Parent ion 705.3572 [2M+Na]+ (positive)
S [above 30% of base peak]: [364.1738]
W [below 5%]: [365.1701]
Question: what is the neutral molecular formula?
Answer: C18H23N5O2
Question: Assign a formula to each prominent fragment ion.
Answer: 364.1738 C18H23N5NaO2+
Question: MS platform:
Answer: Bruker timsTOF Pro 2
Question: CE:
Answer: 20 eV
Question: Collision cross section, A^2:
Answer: 261.3
